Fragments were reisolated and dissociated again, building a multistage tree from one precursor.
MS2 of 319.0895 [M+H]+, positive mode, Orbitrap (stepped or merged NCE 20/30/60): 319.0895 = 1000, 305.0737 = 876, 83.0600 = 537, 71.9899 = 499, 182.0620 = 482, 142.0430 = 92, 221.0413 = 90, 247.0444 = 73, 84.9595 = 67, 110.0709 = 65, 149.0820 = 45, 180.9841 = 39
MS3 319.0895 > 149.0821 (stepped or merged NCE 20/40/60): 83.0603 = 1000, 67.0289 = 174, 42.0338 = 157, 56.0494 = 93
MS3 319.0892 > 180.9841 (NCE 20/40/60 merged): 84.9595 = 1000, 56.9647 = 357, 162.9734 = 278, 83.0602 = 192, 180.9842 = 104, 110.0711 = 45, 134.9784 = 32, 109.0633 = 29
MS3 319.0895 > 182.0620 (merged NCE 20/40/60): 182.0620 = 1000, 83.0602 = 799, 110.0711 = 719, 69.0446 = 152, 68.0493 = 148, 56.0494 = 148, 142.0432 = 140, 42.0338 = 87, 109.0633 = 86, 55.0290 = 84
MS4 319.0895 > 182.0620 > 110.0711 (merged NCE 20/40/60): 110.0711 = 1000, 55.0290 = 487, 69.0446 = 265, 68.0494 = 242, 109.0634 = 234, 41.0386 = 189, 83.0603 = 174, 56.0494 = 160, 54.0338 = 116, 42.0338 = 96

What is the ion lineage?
C11H19N4O3S2+ -(C4H9O3S)-> C7H10N4S+
1. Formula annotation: C11H18N4O3S2
2. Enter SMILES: COCc1nsc(N2CCN(S(=O)(=O)C3CC3)CC2)n1
